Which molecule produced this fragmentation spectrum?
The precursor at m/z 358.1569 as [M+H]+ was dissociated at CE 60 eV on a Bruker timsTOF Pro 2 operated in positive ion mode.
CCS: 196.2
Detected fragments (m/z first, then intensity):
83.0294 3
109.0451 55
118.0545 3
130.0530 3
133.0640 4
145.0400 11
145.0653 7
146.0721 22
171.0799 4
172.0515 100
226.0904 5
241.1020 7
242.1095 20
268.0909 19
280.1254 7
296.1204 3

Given [M+H]+, one obtains M = 358.1569 - 1.0073 = 357.1496 Da.
Of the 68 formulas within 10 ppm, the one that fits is C19H20FN3O3 (+2.1 ppm, RDBE 11).
MS2 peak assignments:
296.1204 C17H15FN3O+, loss of C2H6O2
280.1254 C17H15FN3+, loss of C2H6O3
242.1095 C14H13FN3+, loss of C5H8O3
145.0400 C8H5N2O+, loss of C11H16FNO2
109.0451 C7H6F+, loss of C12H15N3O3; fluorobenzyl
Each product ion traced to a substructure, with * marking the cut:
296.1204 *C(*)(C)C(=O)Nc1ccc2[nH]c(Cc3ccc(F)cc3)nc2c1
242.1095 *Nc1ccc2[nH]c(Cc3ccc(F)cc3)nc2c1
109.0451 *Cc1ccc(F)cc1
Structure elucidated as c1cc(F)ccc1Cc1nc2cc(NC(=O)C(C)(O)COC)ccc2[nH]1; its formula is C19H20FN3O3.
